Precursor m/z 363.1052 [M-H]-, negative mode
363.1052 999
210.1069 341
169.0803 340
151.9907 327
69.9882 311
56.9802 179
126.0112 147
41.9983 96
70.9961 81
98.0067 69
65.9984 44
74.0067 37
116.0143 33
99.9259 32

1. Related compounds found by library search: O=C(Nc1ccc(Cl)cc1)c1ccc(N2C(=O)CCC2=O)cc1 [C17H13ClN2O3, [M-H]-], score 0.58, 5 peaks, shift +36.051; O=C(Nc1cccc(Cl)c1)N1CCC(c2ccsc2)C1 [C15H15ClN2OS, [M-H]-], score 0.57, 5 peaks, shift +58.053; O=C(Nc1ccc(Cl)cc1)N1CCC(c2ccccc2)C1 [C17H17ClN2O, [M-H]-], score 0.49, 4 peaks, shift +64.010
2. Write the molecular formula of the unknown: C17H21ClN4OS
3. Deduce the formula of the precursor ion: C17H20ClN4OS-
4. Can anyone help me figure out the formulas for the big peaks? 210.1069 C10H16N3S-; 169.0803 C8H13N2S-; 151.9907 C7H3ClNO-
5. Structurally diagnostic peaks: 41.9983 = cyanate
6. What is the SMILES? Cc1nc(CN2CCCN(C(=O)Nc3cccc(Cl)c3)CC2)cs1
7. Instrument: Orbitrap ID-X, MSn scans merged into one pseudo-MS2
8. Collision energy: NCE 20/40/45/60 merged
